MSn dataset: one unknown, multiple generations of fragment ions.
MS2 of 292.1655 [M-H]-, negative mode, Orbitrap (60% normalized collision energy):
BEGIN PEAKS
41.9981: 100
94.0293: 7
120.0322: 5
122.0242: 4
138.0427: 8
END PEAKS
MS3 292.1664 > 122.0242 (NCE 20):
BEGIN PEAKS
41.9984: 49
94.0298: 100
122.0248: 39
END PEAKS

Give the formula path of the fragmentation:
C15H22N3O3- -(C9H18N2O)-> C6H4NO2-
Q: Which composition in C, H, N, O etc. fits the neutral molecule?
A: C15H23N3O3
Q: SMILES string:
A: Cc1[nH]c(=O)[nH]c(=O)c1CC(=O)N1CC(C)CCCC1C
